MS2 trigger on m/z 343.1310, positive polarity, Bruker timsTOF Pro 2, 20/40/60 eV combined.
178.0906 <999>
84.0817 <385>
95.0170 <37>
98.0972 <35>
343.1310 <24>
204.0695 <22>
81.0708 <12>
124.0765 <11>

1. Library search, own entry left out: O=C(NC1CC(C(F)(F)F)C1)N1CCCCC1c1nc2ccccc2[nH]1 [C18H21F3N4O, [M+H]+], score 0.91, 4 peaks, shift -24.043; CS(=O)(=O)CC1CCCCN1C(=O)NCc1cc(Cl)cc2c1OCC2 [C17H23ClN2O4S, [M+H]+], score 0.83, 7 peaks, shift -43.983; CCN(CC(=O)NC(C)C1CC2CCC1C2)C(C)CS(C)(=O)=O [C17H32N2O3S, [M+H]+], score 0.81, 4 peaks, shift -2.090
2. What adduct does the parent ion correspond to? [M+H]+
3. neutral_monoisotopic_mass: 342.1225
4. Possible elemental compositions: C13H21F3N2O3S (+3.6 ppm), C9H20F2N8S2 (+4.9 ppm), C10H17F3N6O4 (-7.6 ppm); 72 CHNOPSFCl formulas within 10 ppm
5. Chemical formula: C13H21F3N2O3S
6. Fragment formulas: 178.0906 C7H16NO2S+; 95.0170 C2H7O2S+; 84.0817 C5H10N+
7. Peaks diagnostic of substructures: 84.0817 = tetrahydropyridinium (piperidine type)
8. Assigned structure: C1C(NC(=O)N2CCCCC2CS(C)(=O)=O)CC1C(F)(F)F
